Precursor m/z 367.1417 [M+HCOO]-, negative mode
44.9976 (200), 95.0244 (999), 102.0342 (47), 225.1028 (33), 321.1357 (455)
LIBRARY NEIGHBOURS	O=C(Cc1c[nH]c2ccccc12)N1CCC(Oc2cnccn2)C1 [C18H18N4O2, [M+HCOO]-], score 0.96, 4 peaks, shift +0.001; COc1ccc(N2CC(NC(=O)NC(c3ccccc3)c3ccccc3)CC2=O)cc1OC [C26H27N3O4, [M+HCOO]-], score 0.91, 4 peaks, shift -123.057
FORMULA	C18H18N4O2
PRECURSOR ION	C19H19N4O4-
RDBE	12
SMILES	N#Cc1ccc(C(=O)NC2CCC(Oc3ncccn3)CC2)cc1
INSTRUMENT	Orbitrap ID-X
COLLISION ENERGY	merged NCE 15/20/60
